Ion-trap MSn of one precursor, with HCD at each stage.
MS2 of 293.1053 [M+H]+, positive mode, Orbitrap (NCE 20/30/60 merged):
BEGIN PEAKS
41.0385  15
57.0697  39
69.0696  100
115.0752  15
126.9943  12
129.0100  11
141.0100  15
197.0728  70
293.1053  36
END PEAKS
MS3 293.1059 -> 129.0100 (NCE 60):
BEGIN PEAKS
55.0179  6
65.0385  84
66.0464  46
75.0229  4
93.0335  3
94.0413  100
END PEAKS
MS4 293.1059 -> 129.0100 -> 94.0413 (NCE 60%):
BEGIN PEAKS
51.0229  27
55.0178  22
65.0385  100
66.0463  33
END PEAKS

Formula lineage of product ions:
C15H18ClN2O2+ -(C9H12N2O)-> C6H6ClO+ -(Cl)-> C6H6O+
Formula	C15H17ClN2O2
Class	Benzenoids > Phenol ethers
Smiles	CC(C)(C)C(=O)C(Oc1ccc(Cl)cc1)n1ccnc1
Name	Climbazole
